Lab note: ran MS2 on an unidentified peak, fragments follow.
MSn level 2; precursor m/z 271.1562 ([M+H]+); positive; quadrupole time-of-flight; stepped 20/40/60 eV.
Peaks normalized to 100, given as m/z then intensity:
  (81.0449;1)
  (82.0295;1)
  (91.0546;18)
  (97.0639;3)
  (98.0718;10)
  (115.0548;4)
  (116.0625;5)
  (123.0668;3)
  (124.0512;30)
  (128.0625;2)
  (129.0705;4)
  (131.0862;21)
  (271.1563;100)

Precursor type [M+H]+; M(neutral) = 271.1562 - 1.0073 = 270.1489 Da.
Within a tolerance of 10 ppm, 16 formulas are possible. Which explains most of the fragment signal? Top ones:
C12H19FN4O2 -1.0 ppm, 92%
C13H23N2O2P -2.9 ppm, 45%
C15H18N4O +3.2 ppm, 100%
C8H15FN10 +8.9 ppm, 70%
C12H22N4OS -9.3 ppm, 91%
Note: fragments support C15H18N4O best. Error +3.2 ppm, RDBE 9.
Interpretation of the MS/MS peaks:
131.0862 C10H11+, loss of C5H8N4O
129.0705 C10H9+, loss of C5H10N4O
124.0512 C5H6N3O+, loss of C10H13N
116.0625 C9H8+, loss of C6H11N4O
115.0548 C9H7+, loss of C6H12N4O
98.0718 C4H8N3+, loss of C11H11NO
91.0546 C7H7+, loss of C8H12N4O; benzyl/tropylium
These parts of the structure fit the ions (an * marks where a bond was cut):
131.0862 *CC1CCc2ccccc21
129.0705 *CC1CCc2ccccc21
124.0512 *C(=O)c1cnn(C)c1N
116.0625 *C1CCc2ccccc21
Formula C15H18N4O - structure Cn1ncc(C(=O)NCC2CCc3ccccc32)c1N.
